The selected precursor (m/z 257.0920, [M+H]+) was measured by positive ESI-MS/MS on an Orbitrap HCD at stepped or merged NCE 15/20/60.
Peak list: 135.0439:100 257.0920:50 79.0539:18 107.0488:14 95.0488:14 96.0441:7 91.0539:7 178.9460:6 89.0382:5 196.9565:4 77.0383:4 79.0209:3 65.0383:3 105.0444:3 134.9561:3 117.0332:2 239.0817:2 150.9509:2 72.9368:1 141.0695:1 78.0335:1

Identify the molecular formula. C14H12N2O3. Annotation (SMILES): O=C(O)c1cccc(CNC(=O)c2ccccn2)c1. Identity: 3-{[(pyridin-2-yl)formamido]methyl}benzoic acid.
